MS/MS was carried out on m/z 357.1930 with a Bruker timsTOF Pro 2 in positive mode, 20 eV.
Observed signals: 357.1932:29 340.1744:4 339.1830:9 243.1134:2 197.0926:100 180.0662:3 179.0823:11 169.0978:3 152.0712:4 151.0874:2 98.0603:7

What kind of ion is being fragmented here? [M+H]+
m/z 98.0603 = C5H8NO+
From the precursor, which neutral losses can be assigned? H2O (water) to 339.1830
Chemical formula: C19H24N4O3
Molecular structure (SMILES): CC(C)c1ccc(-c2noc(CCC(=O)NC3CCC(=O)NC3)n2)cc1
